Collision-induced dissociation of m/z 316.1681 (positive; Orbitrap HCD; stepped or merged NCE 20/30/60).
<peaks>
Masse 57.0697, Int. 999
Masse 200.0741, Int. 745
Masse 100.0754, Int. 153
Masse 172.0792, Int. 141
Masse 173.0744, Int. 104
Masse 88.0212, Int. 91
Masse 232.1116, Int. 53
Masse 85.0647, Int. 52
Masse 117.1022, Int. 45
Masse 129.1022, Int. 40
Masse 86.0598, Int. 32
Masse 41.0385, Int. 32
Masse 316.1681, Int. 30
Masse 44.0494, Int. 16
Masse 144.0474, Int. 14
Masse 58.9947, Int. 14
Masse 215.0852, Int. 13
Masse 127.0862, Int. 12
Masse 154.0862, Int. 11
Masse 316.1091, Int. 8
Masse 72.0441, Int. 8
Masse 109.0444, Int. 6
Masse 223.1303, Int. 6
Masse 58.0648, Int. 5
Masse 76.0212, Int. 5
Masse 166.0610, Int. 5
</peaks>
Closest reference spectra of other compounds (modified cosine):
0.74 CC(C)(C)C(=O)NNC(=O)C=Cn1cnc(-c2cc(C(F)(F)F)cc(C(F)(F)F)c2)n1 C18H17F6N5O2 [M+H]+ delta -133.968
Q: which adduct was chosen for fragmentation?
[M+H]+
From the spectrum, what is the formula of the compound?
C14H25N3O3S
Main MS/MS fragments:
200.0741 C9H14NO2S+; 100.0754 C5H10NO+; 57.0697 C4H9+
Double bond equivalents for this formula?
4
Give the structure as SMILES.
CC(=O)NCCCNC(=O)C1CSCN1C(=O)C(C)(C)C
